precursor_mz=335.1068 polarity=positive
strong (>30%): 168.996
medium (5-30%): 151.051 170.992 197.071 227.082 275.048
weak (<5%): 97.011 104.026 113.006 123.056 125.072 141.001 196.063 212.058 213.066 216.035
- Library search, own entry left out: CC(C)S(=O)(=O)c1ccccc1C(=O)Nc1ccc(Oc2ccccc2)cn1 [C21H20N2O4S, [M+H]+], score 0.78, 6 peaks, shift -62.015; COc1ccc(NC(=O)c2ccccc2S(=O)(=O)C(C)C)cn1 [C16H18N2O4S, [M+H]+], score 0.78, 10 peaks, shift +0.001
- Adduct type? [M+H]+
- Write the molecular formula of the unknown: C16H18N2O4S
- Annotate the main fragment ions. 275.048 C13H11N2O3S+, 227.082 C13H11N2O2+, 197.071 C12H9N2O+, 168.996 C7H5O3S+, 151.051 C7H7N2O2+
- Top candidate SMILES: CCCS(=O)(=O)c1ccccc1C(=O)Nc1ccc(OC)nc1
- Instrument: Bruker timsTOF Pro 2
- Collision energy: 40 eV
- Collision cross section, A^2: 176.5
